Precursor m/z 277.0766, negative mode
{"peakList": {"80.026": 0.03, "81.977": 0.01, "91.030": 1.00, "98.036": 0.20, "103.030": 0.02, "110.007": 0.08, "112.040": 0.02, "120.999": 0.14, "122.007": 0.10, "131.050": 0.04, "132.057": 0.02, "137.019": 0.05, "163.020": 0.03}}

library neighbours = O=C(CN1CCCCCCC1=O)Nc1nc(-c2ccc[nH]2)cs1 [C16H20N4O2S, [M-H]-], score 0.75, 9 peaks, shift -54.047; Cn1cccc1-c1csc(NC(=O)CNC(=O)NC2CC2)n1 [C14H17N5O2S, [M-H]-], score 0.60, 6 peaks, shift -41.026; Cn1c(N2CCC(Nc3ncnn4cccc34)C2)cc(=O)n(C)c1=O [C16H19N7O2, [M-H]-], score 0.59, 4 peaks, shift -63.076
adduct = [M-H]-
formula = C12H14N4O2S
groups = amide, thiazole
smiles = CCC(=O)NCC(=O)Nc1nc(-c2ccc[nH]2)cs1
instrument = Bruker timsTOF Pro 2
collision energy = 60 eV
ccs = 167.7
